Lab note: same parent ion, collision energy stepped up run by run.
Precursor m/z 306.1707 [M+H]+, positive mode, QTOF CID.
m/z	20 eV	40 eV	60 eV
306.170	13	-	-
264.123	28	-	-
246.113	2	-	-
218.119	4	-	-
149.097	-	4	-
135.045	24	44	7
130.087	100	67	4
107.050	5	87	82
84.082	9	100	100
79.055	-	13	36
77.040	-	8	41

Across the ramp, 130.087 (C6H12NO2+) is the base peak at the low end and 84.082 (C5H10N+) at the high end.
{"formula": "C17H23NO4", "smiles": "CC(C)Oc1ccccc1CC(=O)N1CCCCC1C(=O)O", "name": "1-{2-[2-(propan-2-yloxy)phenyl]acetyl}piperidine-2-carboxylic acid"}
